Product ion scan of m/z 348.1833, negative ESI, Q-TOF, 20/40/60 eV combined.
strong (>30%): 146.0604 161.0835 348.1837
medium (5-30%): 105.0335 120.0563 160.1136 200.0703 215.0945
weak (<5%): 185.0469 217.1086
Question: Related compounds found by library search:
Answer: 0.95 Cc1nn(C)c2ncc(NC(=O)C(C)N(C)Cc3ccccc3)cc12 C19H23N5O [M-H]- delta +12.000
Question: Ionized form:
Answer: [M-H]-
Question: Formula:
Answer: C20H23N5O
Question: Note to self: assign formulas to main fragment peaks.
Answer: 215.0945 C11H11N4O-, 200.0703 C10H8N4O-, 161.0835 C8H9N4-, 160.1136 C11H14N-
Question: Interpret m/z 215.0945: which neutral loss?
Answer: C9H11N
Question: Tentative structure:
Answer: Cc1nn(C)c2ncc(NC(=O)C(C)N3CCc4ccccc4C3)cc12
